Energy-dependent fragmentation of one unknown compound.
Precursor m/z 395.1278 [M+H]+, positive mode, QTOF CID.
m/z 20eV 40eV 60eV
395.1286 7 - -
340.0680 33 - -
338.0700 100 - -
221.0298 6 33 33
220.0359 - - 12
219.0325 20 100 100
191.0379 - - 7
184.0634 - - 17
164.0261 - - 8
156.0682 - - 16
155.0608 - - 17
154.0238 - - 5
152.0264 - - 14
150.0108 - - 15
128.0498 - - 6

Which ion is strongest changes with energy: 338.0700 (C18H13ClN3O2+) at the low end, 219.0325 (C11H8ClN2O+) at the high end.
FRAGMENTS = 338.0700 C18H13ClN3O2+, 219.0325 C11H8ClN2O+, 156.0682 C10H8N2+, 155.0608 C10H7N2+
FORMULA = C21H19ClN4O2
SMILES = c1cccc(-n2ncc(C(=O)Nc3ccc(C(=O)NC4CC4)cc3)c2C)c1Cl
NAME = 1-(2-chlorophenyl)-N-[4-(cyclopropylcarbamoyl)phenyl]-5-methyl-1H-pyrazole-4-carboxamide
